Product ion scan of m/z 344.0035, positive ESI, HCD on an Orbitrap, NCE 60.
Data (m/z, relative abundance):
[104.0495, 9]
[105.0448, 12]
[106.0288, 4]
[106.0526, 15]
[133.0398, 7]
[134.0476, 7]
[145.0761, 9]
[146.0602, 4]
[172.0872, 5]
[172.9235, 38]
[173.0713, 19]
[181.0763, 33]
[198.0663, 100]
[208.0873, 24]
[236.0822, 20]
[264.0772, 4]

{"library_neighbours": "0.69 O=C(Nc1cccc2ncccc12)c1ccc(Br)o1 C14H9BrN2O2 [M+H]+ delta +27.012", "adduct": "[M+H]+", "neutral_mass": "342.9956", "formula": "C15H10BrN3O2", "neutral_losses": "BrH (hydrogen bromide) to 264.0772", "smiles": "O=C(Nc1cnc(-c2ccccc2)nc1)c1ccc(Br)o1"}
